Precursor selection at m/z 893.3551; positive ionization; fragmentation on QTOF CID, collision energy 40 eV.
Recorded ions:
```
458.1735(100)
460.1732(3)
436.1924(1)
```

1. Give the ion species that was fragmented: [2M+Na]+
2. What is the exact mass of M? 435.1828
3. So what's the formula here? C21H29N3O5S
4. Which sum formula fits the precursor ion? C42H58N6NaO10S2+
